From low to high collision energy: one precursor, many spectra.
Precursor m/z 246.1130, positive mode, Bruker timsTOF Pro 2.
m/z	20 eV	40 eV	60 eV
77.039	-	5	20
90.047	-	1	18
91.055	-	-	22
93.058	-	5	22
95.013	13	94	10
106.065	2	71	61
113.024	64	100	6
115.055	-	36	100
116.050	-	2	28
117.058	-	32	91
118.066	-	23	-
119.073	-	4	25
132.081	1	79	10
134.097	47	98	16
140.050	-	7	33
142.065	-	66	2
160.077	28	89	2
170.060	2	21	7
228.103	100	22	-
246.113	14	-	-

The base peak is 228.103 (C14H14NO2+) when the collision energy is low and 115.055 (C9H7+) when it is high.
Which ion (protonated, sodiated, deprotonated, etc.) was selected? [M+H]+
Assign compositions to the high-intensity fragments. 228.103 C14H14NO2+; 170.060 C11H8NO+; 160.077 C10H10NO+; 142.065 C10H8N+; 140.050 C10H6N+; 134.097 C9H12N+; 132.081 C9H10N+; 119.073 C8H9N+
What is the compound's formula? C14H15NO3
Structural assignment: CC1CN(C(=O)C2(C(=O)O)CC2)c2ccccc21
